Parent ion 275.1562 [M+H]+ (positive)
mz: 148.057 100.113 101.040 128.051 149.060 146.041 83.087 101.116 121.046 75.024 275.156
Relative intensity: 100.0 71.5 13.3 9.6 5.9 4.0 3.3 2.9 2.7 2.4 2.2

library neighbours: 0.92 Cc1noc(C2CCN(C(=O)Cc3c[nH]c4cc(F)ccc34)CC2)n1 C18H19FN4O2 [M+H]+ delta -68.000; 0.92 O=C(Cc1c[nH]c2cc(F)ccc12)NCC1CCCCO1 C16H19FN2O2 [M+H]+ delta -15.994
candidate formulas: C16H19FN2O (+2.9 ppm), C10H21F3N2O3 (-5.5 ppm), C9H16F2N8 (+8.5 ppm); 16 CHNOPSFCl formulas within 10 ppm
formula: C16H19FN2O
smiles: CC(C)C1(NC(=O)Cc2c[nH]c3cc(F)ccc23)CC1
instrument: Bruker timsTOF Pro 2
collision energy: stepped 20/40/60 eV
ccs: 163.8
